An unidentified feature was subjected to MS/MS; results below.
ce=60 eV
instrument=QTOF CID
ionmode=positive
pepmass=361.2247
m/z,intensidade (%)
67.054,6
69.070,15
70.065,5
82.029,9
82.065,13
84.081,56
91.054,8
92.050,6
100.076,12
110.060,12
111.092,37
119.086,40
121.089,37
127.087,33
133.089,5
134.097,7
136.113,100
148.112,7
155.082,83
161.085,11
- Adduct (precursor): [M+H]+
- Provide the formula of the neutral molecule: C19H28N4O3
- Compound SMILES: Cc1cc(C)c(NC(=O)CN(C)C(=O)NC2CCCCNC2=O)c(C)c1
